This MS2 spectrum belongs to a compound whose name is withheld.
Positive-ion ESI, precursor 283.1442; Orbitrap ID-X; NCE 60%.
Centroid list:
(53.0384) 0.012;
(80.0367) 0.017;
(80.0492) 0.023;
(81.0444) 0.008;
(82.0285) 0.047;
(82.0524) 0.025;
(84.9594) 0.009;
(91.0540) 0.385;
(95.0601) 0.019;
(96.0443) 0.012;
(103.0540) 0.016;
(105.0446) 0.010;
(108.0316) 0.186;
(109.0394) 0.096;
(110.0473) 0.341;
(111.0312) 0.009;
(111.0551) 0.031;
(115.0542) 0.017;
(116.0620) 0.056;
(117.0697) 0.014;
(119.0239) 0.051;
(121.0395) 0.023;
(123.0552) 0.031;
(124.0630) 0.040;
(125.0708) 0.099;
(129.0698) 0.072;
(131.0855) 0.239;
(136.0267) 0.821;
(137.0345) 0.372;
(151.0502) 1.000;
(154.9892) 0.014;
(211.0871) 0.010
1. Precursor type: [M+H]+
2. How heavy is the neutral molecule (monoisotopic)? 282.1368
3. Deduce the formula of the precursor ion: C17H19N2O2+
4. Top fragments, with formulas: 151.0502 C7H7N2O2+, 137.0345 C6H5N2O2+, 136.0267 C6H4N2O2+, 131.0855 C10H11+, 125.0708 C6H9N2O+, 110.0473 C5H6N2O+, 108.0316 C5H4N2O+, 91.0540 C7H7+
5. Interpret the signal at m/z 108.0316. C5H4N2O+
6. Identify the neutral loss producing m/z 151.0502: C10H12
7. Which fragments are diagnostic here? 91.0540 = benzyl/tropylium
8. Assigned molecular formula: C17H18N2O2
9. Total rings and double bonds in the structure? 10
10. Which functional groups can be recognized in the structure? amide; methoxy; benzene ring; pyridine
11. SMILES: COc1ccc(NC(=O)C(c2ccccc2)C2CC2)cn1
